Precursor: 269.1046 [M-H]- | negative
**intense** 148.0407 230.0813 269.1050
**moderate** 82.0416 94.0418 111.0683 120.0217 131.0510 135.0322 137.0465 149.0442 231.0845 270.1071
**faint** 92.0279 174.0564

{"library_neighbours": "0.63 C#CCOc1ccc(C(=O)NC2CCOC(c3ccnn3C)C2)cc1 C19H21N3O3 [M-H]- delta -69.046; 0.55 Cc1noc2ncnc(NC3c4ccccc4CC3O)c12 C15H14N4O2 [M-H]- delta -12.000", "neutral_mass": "270.1117", "formula": "C14H14N4O2", "precursor_ion": "C14H13N4O2-", "fragments": "230.0813 C11H10N4O2-, 148.0407 C8H6NO2-, 137.0465 C5H5N4O-, 131.0510 C9H7O-, 120.0217 C5H2N3O-, 111.0683 C4H7N4-, 94.0418 C4H4N3-, 82.0416 C3H4N3-", "groups": "amide, benzene ring, alkyne", "smiles": "[nH]1cnnc1CCNC(=O)c1ccc(OCC#C)cc1", "instrument": "Bruker timsTOF Pro 2", "collision_energy": "20 eV", "ccs": "171.0"}
